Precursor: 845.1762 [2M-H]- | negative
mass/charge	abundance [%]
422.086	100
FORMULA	C18H21N3O5S2
RDBE	10
INSTRUMENT	Bruker timsTOF Pro 2
COLLISION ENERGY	20 eV
CCS	279.4
